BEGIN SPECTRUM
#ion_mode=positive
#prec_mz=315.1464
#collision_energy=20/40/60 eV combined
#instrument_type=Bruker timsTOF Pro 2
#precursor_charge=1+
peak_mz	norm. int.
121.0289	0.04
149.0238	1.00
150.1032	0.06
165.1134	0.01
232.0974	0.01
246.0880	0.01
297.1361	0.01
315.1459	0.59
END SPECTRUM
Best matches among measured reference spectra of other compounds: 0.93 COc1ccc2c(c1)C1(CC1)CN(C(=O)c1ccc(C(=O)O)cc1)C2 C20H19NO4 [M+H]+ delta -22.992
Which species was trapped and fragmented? [M+H]+
Which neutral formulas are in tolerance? C13H25ClF2N2S (-1.2 ppm), C9H24ClN6O2P (+1.4 ppm), C10H20F2N4O5 (-3.4 ppm), C16H18N4O3 (+3.9 ppm); 40 CHNOPSFCl formulas within 10 ppm
Which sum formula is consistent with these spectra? C16H18N4O3
Formula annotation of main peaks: 150.1032 C8H12N3+, 149.0238 C8H5O3+, 121.0289 C7H5O2+
Sum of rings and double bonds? 10
Canonical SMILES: Cc1nc(C2CCCCN2C(=O)c2cccc3c2OCO3)n[nH]1
Name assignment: 1-(1,3-dioxaindane-4-carbonyl)-2-(5-methyl-1H-1,2,4-triazol-3-yl)piperidine
